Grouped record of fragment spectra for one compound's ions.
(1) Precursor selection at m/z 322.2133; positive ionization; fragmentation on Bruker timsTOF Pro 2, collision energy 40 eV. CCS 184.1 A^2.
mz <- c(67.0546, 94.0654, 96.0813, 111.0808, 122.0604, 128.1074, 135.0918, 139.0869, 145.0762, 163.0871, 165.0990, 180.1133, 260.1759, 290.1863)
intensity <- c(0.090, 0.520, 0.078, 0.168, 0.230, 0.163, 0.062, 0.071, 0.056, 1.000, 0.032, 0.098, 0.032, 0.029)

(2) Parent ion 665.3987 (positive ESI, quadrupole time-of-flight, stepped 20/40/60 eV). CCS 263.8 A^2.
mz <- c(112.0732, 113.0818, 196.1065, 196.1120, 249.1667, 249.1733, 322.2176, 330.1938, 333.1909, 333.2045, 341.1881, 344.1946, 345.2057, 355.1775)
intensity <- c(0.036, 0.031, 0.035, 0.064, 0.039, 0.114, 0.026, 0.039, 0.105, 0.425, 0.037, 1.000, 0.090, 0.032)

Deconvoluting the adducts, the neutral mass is 321.2060 from 322.2133 as [M+H]+, 321.2047 from 665.3987 as [2M+Na]+.
- MolecularFormula: C17H27N3O3
- Annotate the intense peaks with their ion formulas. from the [M+H]+ precursor, 163.0871 C9H11N2O+, 128.1074 C7H14NO+, 122.0604 C7H8NO+, 111.0808 C7H11O+, 94.0654 C6H8N+
- Inferred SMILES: COC1(C(C)NC(=O)c2cnc(C)nc2C(C)C)CCOCC1
